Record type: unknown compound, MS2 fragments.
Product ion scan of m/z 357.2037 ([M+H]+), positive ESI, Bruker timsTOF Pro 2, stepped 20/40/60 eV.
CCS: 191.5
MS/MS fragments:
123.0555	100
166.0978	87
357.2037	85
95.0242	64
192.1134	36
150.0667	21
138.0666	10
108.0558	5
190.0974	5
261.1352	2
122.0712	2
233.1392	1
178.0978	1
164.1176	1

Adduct [M+H]+ -> M = 357.2037 - 1.0073 = 356.1964 Da
49 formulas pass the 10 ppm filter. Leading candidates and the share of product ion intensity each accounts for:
C18H24N6O2 +1.0 ppm, 100%
C13H25ClN10 +3.4 ppm, 100%
C17H28N2O6 +4.7 ppm, 100%
The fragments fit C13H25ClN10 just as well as C18H24N6O2, but the true formula is C18H24N6O2 (+1.0 ppm, RDBE 10).
With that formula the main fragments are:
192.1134 C10H14N3O+, loss of C8H11N3O
190.0974 C10H12N3O+, loss of C8H13N3O
166.0978 C8H12N3O+, loss of C10H13N3O
150.0667 C7H8N3O+, loss of C11H17N3O
138.0666 C6H8N3O+, loss of C12H17N3O
123.0555 C6H7N2O+, loss of C12H18N4O
108.0558 C5H6N3+, loss of C13H19N3O2
95.0242 C4H3N2O+, loss of C14H22N4O
Record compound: 4-(1-ethyl-1H-pyrazole-4-carbonyl)-2-[2-(pyrrolidin-1-yl)pyrimidin-4-yl]morpholine [C18H24N6O2] CCn1cc(C(=O)N2CCOC(c3ccnc(N4CCCC4)n3)C2)cn1
